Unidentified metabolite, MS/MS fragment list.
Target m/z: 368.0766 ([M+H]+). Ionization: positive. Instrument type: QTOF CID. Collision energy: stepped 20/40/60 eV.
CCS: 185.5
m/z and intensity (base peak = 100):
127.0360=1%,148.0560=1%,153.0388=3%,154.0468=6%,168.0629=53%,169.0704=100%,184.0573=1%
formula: C17H15F2NO4S
name: 5-[(5,7-difluoro-1,2,3,4-tetrahydroquinolin-1-yl)sulfonyl]-2-methylbenzoic acid
smiles: Cc1ccc(S(=O)(=O)N2CCCc3c(F)cc(F)cc32)cc1C(=O)O
